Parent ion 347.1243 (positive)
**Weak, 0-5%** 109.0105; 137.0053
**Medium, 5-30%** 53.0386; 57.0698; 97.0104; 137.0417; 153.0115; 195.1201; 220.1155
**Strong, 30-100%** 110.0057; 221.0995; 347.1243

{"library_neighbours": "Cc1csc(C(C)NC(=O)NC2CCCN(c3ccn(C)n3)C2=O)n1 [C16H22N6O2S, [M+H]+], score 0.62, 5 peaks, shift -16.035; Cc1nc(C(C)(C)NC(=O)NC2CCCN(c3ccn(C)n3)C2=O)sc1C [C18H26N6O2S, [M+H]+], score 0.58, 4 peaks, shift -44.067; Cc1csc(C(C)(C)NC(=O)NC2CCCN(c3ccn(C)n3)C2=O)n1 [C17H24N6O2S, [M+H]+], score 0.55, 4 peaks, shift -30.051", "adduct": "[M+H]+", "neutral_mass": "346.1174", "formula": "C18H22N2OS2", "fragments": "221.0995 C13H17OS+; 220.1155 C13H18NS+; 195.1201 C12H19S+; 153.0115 C6H5N2OS+; 110.0057 C5H4NS+; 97.0104 C5H5S+; 57.0698 C4H9+; 53.0386 C4H5+", "groups": "amide, thiophene", "smiles": "C1c2scc(C(=O)NN=Cc3cccs3)c2CCC1C(C)(C)C", "instrument": "Orbitrap ID-X, MSn scans merged into one pseudo-MS2", "collision_energy": "NCE 20/40/45/60 merged"}
